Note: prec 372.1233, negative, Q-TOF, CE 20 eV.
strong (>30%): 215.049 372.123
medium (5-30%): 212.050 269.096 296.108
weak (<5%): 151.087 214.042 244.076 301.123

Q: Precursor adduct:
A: [M-H]-
Q: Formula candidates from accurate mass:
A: C15H23N3O6S (-0.5 ppm), C14H25ClFNO7 (+0.6 ppm), C16H16F5N5 (-5.4 ppm), C18H25ClFNO2S (+7.3 ppm), C21H24FNS2 (-7.6 ppm); 91 CHNOPSFCl formulas within 10 ppm
Q: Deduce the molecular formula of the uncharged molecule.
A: C15H23N3O6S
Q: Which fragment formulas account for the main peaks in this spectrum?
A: 296.108 C13H18N3O3S-; 269.096 C12H17N2O3S-; 215.049 C8H11N2O3S-
Q: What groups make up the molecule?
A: carboxylic acid, methoxy, sulfonamide, pyrrolidine, pyrazole
Q: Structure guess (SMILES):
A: OC(=O)C1(COC)CCCN1S(=O)(=O)c1cnn(C2CCOCC2)c1
